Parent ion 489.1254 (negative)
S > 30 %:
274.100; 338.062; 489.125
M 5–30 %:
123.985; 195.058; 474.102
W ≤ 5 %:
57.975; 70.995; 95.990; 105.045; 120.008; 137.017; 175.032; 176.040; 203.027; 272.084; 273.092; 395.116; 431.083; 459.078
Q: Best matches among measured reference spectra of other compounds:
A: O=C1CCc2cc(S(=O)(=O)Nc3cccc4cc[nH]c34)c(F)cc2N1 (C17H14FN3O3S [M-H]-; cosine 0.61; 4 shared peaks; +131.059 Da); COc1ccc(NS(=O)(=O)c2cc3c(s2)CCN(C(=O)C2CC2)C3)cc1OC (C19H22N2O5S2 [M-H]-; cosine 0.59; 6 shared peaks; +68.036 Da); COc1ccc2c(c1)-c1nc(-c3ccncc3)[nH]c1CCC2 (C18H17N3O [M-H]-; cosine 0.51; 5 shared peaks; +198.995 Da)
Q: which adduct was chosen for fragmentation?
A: [M-H]-
Q: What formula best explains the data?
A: C22H26N4O5S2
Q: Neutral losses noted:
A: CH3 (a methyl radical) to 474.102
Q: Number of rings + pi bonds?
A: 12
Q: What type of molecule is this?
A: Benzenoids > Benzene and substituted derivatives > Sulfanilides
Q: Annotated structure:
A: COc1ccc(NS(=O)(=O)c2cc(-c3nc(C)c(C(=O)N4CCCC4)s3)n(C)c2)c(OC)c1
Q: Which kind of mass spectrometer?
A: Orbitrap ID-X
Q: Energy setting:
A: stepped or merged NCE 20/45/60
